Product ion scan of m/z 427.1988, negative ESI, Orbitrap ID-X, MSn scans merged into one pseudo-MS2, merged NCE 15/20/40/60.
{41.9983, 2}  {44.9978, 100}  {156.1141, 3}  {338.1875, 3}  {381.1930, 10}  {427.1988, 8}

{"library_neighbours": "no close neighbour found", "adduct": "[M+HCOO]-", "formula": "C21H26N4O3", "precursor_ion": "C22H27N4O5-", "fragments": "381.1930 C21H25N4O3-; 338.1875 C20H24N3O2-", "diagnostic_ions": "41.9983 = cyanate", "smiles": "NC(=O)NCC1CCCN(C(=O)NCc2ccccc2Oc2ccccc2)C1"}
